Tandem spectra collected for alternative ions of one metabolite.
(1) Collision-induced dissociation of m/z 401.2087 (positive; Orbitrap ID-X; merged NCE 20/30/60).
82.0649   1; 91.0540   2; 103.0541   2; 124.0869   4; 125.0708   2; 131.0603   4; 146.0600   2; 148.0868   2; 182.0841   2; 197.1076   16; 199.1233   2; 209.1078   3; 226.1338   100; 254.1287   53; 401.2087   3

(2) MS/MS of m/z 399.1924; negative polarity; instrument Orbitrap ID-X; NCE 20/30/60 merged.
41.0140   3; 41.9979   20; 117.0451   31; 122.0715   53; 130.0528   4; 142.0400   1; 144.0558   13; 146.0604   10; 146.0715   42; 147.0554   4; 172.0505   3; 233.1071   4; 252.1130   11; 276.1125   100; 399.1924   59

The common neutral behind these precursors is 400.2014 from 401.2087 as [M+H]+; 400.1997 from 399.1924 as [M-H]-.
Predicted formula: C23H24N6O. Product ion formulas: from the [M+H]+ precursor, 254.1287 C15H16N3O+, 226.1338 C14H16N3+, 197.1076 C13H13N2+, 131.0603 C8H7N2+, 124.0869 C6H10N3+. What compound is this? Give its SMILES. Cc1cc(C)nc(NC(Cc2ccccc2)C(=O)NCc2nc3ccccc3[nH]2)n1.
